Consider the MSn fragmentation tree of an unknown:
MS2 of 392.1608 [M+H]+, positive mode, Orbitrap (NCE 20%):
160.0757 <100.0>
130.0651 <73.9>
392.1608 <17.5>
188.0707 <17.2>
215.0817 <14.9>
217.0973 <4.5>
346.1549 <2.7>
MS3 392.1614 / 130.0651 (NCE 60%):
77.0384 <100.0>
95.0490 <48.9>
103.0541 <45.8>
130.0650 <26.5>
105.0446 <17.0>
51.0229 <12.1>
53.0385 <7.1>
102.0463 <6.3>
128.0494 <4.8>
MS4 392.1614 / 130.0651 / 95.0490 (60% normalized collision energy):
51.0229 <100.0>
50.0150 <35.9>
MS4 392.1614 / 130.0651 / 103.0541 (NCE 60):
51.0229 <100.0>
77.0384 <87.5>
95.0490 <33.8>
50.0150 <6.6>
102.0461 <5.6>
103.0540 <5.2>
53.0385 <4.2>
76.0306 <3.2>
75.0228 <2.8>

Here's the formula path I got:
C22H22N3O4+, minus C13H14N2O4 gives C9H8N+, minus CHN gives C8H7+
FORMULA	C22H21N3O4
SMILES	COc1ccc2c(ccn2CC(=O)NC(Cc2c[nH]c3ccccc23)C(=O)O)c1
